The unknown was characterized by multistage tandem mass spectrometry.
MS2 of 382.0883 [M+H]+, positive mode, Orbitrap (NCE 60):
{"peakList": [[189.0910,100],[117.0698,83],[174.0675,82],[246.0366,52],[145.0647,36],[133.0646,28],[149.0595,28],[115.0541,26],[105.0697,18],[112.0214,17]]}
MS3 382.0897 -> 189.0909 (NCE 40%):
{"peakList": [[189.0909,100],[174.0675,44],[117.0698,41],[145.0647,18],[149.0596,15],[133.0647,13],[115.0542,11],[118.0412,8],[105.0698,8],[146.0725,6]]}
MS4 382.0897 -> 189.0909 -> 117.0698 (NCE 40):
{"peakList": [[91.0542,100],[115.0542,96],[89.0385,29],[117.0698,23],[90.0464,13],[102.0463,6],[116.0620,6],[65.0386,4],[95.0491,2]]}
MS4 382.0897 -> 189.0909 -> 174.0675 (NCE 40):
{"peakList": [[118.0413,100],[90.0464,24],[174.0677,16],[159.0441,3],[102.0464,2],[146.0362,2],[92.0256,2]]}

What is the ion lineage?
C16H20N3O4S2+ -(C4H7N3O2S2)-> C12H13O2+ -(C3H4O2)-> C9H9+
C16H20N3O4S2+ -(C4H7N3O2S2)-> C12H13O2+ -(CH3)-> C11H10O2+
1. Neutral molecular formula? C16H19N3O4S2
2. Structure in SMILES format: Cc1nc(N2CCCC2c2ccc3c(c2)OCCO3)sc1S(N)(=O)=O
